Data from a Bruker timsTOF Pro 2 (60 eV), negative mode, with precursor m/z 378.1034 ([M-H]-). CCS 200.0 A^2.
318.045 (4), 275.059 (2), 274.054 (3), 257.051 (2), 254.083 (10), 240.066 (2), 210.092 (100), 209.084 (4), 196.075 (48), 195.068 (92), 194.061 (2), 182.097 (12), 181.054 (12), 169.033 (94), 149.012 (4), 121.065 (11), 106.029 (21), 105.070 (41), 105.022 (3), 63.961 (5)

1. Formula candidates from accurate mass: C18H21NO6S (+4.5 ppm), C12H20ClFN7O2P (+4.8 ppm), C19H14FN5O3 (+6.9 ppm), C10H24F2N5O2PS2 (+7.8 ppm), C9H23Cl2N7O5 (-8.2 ppm); 125 CHNOPSFCl formulas within 10 ppm
2. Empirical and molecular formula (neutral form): C18H21NO6S
3. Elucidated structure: c1(NS(=O)(=O)c2ccc(CC)cc2)ccc(C(=O)O)cc1OCCCO
